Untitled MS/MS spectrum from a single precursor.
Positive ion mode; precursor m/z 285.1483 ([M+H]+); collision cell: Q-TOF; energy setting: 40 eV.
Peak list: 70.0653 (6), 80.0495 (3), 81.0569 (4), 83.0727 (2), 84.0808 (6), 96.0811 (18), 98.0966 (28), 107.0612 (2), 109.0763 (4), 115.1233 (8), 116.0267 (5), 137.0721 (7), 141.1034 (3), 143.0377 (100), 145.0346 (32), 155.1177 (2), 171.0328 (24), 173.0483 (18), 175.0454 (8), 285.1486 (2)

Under [M+H]+, neutral M equals 285.1483 - 1.0073 = 284.1410 Da.
Formula: C13H21ClN4O, +2.2 ppm, RDBE 5 (one of 26 candidates at 10 ppm).
The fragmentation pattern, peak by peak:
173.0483 C7H10ClN2O+, loss of C6H12N2
171.0328 C7H8ClN2O+, loss of C6H14N2
143.0377 C6H8ClN2+, loss of C7H14N2O
115.1233 C6H15N2+, loss of C7H7ClN2O
98.0966 C6H12N+, loss of C7H10ClN3O
96.0811 C6H10N+, loss of C7H12ClN3O
84.0808 C5H10N+, loss of C8H12ClN3O
Portions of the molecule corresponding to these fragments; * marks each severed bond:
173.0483 *C(=O)Cn1nc(C)c(Cl)c1C
171.0328 *C(=O)Cn1nc(C)c(Cl)c1C
143.0377 *Cn1nc(C)c(Cl)c1C
115.1233 *NCC1CCN(C)C1
It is 2-(4-chloro-3,5-dimethyl-1H-pyrazol-1-yl)-N-[(1-methylpyrrolidin-3-yl)methyl]acetamide, C13H21ClN4O; SMILES string C1C(CNC(=O)Cn2nc(C)c(Cl)c2C)CCN1C.
